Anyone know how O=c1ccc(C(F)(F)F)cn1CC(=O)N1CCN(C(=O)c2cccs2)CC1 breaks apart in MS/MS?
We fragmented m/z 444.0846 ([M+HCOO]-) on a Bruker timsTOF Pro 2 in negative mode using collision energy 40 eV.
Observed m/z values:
mz = np.array([82.996, 110.042, 156.028, 162.018, 162.035, 176.033, 195.061, 202.012, 225.048, 245.055, 286.016, 332.088])
intensity = np.array([45, 16, 25, 26, 33, 100, 95, 69, 84, 32, 30, 23])
label = ["C4H3S-", "", "", "", "", "C7H5F3NO-", "", "C8H3F3NO2-", "C10H7F2N2O2-", "", "", ""]
